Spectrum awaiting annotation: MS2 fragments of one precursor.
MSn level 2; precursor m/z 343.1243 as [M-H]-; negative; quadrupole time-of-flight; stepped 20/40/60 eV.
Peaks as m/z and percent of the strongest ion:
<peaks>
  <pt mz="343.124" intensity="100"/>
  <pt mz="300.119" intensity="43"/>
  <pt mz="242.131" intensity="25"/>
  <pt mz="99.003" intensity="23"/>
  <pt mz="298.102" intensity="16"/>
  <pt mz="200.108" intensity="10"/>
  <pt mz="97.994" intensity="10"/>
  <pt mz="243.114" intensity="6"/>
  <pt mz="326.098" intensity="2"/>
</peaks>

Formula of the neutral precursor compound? C17H20N4O2S. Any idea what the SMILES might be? NC(=O)C(c1ccccc1)N1CCCC(C(=O)Nc2nccs2)C1.
